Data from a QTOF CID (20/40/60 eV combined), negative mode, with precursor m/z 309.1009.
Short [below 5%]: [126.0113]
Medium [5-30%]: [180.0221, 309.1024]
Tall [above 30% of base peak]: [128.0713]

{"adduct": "[M-H]-", "formula": "C15H19ClN2O3", "smiles": "CC1(C(=O)O)CCCN1CCC(=O)Nc1ccc(Cl)cc1"}
